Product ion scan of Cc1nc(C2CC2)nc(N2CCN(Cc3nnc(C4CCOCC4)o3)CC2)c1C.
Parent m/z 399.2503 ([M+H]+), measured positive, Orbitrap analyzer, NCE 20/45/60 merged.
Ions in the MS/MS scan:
Mz <- c(80.0490, 82.0649, 147.0914, 164.1182, 176.1183, 188.1182, 190.1338, 216.1498, 245.1761, 399.2503)
RelativeIntensity <- c(3, 15, 3, 16, 3, 6, 64, 13, 50, 100)
